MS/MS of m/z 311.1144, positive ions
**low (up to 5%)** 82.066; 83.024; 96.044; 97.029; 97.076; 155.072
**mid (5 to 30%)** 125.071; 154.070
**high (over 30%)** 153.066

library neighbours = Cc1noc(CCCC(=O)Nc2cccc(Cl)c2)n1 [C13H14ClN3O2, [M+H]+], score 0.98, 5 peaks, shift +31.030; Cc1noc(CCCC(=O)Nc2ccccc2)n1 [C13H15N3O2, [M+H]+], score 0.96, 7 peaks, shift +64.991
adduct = [M+H]+
formula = C16H14N4O3
precursor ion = C16H15N4O3+
smiles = Cc1noc(CCCc2nc(-c3cc4ccccc4o3)no2)n1
instrument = Bruker timsTOF Pro 2
collision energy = 20 eV
ccs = 168.7
